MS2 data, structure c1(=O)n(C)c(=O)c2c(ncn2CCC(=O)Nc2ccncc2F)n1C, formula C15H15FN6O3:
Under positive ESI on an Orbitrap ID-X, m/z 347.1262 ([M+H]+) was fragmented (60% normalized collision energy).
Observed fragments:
55.018:37 81.045:6 108.056:4 109.040:4 113.051:100 114.035:4 123.055:37 124.051:8 136.051:4 137.082:6 149.082:2 152.082:9 178.061:6 181.072:54 193.072:20 211.083:15
